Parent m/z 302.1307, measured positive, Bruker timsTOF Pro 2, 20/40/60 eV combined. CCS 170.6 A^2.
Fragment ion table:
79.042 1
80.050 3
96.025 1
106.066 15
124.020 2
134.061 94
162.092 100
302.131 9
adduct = [M+H]+
precursor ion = C16H17FN3O2+
fragments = 162.092 C10H12NO+; 134.061 C8H8NO+; 106.066 C7H8N+; 80.050 C5H6N+
formula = C16H16FN3O2
smiles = Fc1cnccc1C(=O)NC1CCCOC1c1ccncc1
name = 3-fluoro-N-[(2R,3S)-2-(pyridin-4-yl)oxan-3-yl]pyridine-4-carboxamide
